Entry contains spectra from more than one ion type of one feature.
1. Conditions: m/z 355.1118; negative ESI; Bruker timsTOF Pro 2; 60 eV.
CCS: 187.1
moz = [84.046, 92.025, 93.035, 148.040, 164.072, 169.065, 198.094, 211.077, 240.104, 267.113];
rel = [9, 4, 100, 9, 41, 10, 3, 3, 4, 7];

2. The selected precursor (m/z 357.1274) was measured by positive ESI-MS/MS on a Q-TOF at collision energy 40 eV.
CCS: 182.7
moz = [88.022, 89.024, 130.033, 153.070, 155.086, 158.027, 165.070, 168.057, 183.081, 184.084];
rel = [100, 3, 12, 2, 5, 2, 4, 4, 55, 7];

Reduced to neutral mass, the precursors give 356.1191 from 355.1118 as [M-H]-, 356.1201 from 357.1274 as [M+H]+.
1. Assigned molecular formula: C19H20N2O3S
2. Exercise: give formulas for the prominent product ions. from the [M-H]- precursor, 267.113 C16H15N2O2-; 164.072 C9H10NO2-; 148.040 C8H6NO2-; 93.035 C6H5O-; 84.046 C4H6NO-
3. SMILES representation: CC(=O)N1CSCC1C(=O)NCc1cccc(Oc2ccccc2)c1
